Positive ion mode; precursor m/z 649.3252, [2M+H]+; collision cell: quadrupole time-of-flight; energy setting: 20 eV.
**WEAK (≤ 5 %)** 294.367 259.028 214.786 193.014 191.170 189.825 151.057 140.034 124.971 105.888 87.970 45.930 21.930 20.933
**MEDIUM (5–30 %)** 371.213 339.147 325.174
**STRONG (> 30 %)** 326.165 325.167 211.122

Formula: C18H20N4O2
Groups: amide; lactam; pyridine
Smiles: Cc1ncccc1C(=O)NCC1CC(=O)N(C)C1c1cccnc1
